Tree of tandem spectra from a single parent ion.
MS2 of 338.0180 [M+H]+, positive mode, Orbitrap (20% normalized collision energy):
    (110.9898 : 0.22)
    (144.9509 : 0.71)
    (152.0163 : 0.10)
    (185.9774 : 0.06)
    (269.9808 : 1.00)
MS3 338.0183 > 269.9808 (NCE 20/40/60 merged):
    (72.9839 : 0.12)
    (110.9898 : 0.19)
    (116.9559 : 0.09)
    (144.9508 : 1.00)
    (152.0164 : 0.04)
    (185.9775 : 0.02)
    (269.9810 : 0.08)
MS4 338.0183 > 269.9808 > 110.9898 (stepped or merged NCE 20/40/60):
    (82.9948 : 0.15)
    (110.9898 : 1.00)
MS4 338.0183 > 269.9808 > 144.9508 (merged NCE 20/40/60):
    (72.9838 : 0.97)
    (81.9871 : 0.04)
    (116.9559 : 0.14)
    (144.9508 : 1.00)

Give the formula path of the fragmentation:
C14H13ClN3OS2+ -(C3H4N2)-> C11H9ClNOS2+ -(C6H6ClNS)-> C5H3OS+
C14H13ClN3OS2+ -(C3H4N2)-> C11H9ClNOS2+ -(C6H7NS)-> C5H2ClOS+
What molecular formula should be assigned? C14H12ClN3OS2. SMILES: O=C(NCC(c1cccs1)n1cccn1)c1ccc(Cl)s1.
